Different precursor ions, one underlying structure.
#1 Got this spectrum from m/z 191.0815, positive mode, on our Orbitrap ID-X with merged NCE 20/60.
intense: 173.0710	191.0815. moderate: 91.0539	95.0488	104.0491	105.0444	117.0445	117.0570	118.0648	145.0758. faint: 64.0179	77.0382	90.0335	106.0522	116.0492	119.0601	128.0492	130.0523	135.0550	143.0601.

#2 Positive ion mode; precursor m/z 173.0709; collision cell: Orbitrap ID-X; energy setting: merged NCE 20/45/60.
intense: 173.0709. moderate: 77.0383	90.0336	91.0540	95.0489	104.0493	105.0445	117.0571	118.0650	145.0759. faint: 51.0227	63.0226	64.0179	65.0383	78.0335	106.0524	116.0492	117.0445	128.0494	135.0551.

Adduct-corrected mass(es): 190.0742 from 191.0815 as [M+H]+, 190.0742 from 173.0709 as [M+H-H2O]+.
1. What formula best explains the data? C10H10N2O2
2. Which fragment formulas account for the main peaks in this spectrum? from the [M+H]+ precursor, 173.0710 C10H9N2O+, 145.0758 C9H9N2+, 135.0550 C7H7N2O+, 128.0492 C9H6N+, 117.0445 C7H5N2+
3. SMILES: Cc1cc(C)n2ccc(C(=O)O)c2n1
